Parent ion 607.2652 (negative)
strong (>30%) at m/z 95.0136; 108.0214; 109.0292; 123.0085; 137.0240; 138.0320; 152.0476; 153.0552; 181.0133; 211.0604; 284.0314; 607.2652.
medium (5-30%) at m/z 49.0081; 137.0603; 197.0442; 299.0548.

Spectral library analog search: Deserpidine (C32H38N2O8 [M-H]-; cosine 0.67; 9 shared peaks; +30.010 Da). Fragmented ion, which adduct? [M-H]-. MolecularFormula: C33H40N2O9. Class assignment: Alkaloids and derivatives > Yohimbine alkaloids. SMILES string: COC(=O)C1C2CC3c4[nH]c5cc(OC)ccc5c4CCN3CC2CC(OC(=O)c2cc(OC)c(OC)c(OC)c2)C1OC. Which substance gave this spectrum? reserpine. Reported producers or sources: Rauvolfia serpentina, Rauvolfia verticillata, among others. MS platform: Orbitrap ID-X, MSn scans merged into one pseudo-MS2. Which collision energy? NCE 20/30/40/45/60 merged.
